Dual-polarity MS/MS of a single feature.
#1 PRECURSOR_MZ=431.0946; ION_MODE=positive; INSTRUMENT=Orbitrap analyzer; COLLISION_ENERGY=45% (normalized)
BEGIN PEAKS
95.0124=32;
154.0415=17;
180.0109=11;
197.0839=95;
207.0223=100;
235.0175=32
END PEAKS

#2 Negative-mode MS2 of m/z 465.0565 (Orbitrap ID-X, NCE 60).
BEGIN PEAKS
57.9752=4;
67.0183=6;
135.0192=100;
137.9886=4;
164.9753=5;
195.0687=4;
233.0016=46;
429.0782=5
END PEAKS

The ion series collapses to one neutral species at 430.0873 from 431.0946 as [M+H]+, 430.0871 from 465.0565 as [M+Cl]-.
FORMULA	C20H19ClN4O3S
FRAGMENTS	from the [M+H]+ precursor, 207.0223 C9H7N2O2S+, 197.0839 C10H14ClN2+, 154.0415 C8H9ClN+, 95.0124 C5H3O2+
SMILES	O=C(Nc1nc(CC(=O)N2CCN(c3cccc(Cl)c3)CC2)cs1)c1ccco1
